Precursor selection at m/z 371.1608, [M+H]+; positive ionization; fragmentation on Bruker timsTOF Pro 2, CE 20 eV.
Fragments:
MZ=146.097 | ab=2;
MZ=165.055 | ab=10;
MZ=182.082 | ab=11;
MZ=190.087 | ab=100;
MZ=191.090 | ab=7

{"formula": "C20H22N2O5", "name": "2,5-dimethoxy-N-{1-[4-(2-oxo-1,3-oxazolidin-3-yl)phenyl]ethyl}benzamide", "smiles": "COc1ccc(OC)c(C(=O)NC(C)c2ccc(N3CCOC3=O)cc2)c1"}
